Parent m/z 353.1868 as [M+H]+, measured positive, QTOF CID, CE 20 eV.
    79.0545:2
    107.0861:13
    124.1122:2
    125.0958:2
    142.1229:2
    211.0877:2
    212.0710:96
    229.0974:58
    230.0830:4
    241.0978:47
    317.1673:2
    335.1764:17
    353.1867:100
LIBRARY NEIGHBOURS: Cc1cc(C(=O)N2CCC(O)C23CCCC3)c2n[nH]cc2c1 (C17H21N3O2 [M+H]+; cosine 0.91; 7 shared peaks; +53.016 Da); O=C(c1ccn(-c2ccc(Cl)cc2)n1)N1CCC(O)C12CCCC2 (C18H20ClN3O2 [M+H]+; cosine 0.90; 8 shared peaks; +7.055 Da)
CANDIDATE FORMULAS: C21H24N2O3 (+2.4 ppm), C9H24F4N8S (+4.1 ppm), C13H28N4O5S (+4.2 ppm), C21H24F4 (-5.4 ppm), C14H21FN8O2 (+6.7 ppm); 48 CHNOPSFCl formulas within 10 ppm
FORMULA: C21H24N2O3
PRECURSOR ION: C21H25N2O3+
SMILES: Cc1[nH]c(=O)c(C(=O)NCCC2CC3CCC2O3)cc1-c1ccccc1
